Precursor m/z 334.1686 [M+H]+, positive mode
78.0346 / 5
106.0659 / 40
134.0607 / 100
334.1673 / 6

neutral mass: 333.1601
candidate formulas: C15H25ClFN3O2 (-1.8 ppm), C16H20FN5O2 (+3.7 ppm), C12H25F2NO7 (+4.2 ppm), C12H26ClF2N3O3 (-5.3 ppm), C13H26F3NO3S (+8.3 ppm); 35 CHNOPSFCl formulas within 10 ppm
formula: C16H20FN5O2
rdbe: 9
smiles: Cc1nnc(N2CC(F)CC2CNC(=O)CCc2ccccn2)o1
name: N-{[(2S,4S)-4-fluoro-1-(5-methyl-1,3,4-oxadiazol-2-yl)pyrrolidin-2-yl]methyl}-3-(pyridin-2-yl)propanamide
instrument: Bruker timsTOF Pro 2
collision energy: stepped 20/40/60 eV
